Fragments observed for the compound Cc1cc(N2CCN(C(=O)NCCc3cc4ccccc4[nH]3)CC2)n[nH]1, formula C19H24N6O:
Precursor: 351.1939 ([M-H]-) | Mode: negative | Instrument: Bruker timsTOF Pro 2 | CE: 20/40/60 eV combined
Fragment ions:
185.0719[100] "C11H9N2O-"
165.1144[73] "C8H13N4-"
351.1937[31] "C19H23N6O-"
130.0659[18] "C9H8N-"
96.0567[10] "C4H6N3-"
108.0564[4] "C5H6N3-"
121.0635[4]
129.0581[3] "C9H7N-"
163.0986[3] "C8H11N4-"
122.0715[2] "C6H8N3-"
Ion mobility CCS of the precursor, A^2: 183.9
